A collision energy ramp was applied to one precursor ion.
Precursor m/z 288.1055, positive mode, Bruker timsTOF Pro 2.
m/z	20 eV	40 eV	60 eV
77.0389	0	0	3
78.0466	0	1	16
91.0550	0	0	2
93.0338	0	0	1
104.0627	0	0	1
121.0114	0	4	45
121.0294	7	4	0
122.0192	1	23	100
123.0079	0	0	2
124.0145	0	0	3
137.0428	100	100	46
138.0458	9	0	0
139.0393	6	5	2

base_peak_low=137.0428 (C8H9S+); base_peak_high=122.0192 (C7H6S+)
Question: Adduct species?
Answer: [M+H]+
Question: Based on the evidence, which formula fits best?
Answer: C16H17NO2S
Question: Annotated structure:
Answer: CSc1ccc(CN(C)C(=O)c2ccccc2O)cc1
